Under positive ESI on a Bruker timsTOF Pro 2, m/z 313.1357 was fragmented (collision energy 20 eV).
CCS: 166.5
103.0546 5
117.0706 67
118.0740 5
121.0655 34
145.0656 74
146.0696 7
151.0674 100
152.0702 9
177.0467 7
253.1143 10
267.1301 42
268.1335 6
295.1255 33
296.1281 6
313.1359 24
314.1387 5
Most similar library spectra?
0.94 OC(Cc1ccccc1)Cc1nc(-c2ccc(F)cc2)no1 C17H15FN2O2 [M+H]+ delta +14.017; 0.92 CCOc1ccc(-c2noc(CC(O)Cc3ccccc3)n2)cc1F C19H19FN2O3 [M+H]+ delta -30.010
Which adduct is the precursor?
[M+H]+
Which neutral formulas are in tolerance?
C18H17FN2O2 (+3.3 ppm), C21H16N2O (+6.9 ppm), C15H18F6 (-9.1 ppm); 42 CHNOPSFCl formulas within 10 ppm
Formula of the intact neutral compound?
C18H17FN2O2
Major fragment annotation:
295.1255 C18H16FN2O+, 267.1301 C17H16FN2+, 253.1143 C16H14FN2+, 177.0467 C9H6FN2O+, 151.0674 C8H8FN2+, 103.0546 C8H7+
Losses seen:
H2O (water) to 295.1255
Structure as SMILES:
Cc1ccc(-c2noc(CC(O)Cc3ccccc3)n2)c(F)c1
Record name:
1-[3-(2-fluoro-4-methylphenyl)-1,2,4-oxadiazol-5-yl]-3-phenylpropan-2-ol
